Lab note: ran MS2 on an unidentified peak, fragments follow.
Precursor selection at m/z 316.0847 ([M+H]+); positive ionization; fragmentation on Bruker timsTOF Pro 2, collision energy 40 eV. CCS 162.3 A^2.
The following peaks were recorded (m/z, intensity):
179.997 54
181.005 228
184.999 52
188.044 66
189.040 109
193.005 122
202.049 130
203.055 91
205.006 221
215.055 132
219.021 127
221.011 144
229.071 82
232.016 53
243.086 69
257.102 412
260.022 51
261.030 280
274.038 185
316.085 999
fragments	274.038 C9H7F3N5S+, 261.030 C8H6F3N5S+, 181.005 C5H4F3N2S+
formula	C12H12F3N5S
groups	pyrimidine, trifluoromethyl
smiles	FC(F)(F)c1ccnc(Sc2nnc3n2CCCCC3)n1
